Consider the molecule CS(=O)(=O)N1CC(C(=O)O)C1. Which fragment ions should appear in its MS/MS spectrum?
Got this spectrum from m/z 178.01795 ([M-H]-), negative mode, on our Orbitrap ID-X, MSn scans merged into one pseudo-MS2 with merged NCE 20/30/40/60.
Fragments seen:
(63.96215, 100)(O2S-)  (134.02778, 97)(C4H8NO2S-)  (78.98562, 80)(CH3O2S-)  (41.00285, 10)(C2HO-)  (178.01763, 7)(C5H8NO4S-)  (77.96536, 6)(NO2S-)  (79.95724, 3)(O3S-)  (100.04012, 3)(C4H6NO2-).
